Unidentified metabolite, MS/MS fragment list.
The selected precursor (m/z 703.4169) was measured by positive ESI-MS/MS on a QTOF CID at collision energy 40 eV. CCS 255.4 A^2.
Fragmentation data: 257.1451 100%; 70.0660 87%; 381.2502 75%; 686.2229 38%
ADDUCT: [2M+H]+
FORMULA: C20H25N5O
SMILES: Cc1n[nH]c(C)c1C1CCCN1C(=O)NCCc1c[nH]c2ccccc12
